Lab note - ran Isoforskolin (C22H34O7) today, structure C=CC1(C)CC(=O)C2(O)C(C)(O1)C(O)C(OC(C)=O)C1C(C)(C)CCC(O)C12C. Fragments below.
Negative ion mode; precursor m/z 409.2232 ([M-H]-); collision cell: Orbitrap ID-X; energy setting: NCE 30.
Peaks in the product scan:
59.0132 28 C2H3O2-
85.0288 8 C4H5O2-
139.0757 12 C8H11O2-
153.0912 100 C9H13O2-
205.1224 37 C13H17O2-
261.1485 6 C16H21O3-
293.1750 14 C17H25O4-
331.1903 7 C20H27O4-
